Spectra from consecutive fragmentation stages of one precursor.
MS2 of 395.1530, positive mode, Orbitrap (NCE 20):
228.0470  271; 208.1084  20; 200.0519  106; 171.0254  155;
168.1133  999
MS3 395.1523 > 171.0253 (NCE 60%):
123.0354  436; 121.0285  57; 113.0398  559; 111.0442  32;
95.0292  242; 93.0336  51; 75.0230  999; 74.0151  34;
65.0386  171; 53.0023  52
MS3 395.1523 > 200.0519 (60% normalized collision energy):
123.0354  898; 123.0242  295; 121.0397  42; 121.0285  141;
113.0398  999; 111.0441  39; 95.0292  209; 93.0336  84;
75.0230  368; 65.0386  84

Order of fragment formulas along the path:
C18H21F2N4O4+ -(C10H16N4O2)-> C8H5F2O2+
C18H21F2N4O4+ -(C9H13N3O2)-> C9H8F2NO2+
Adduct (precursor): [M+H]+. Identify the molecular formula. C18H20F2N4O4. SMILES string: Cc1noc(C2CCN(C(=O)CNC(=O)c3ccccc3OC(F)F)CC2)n1.
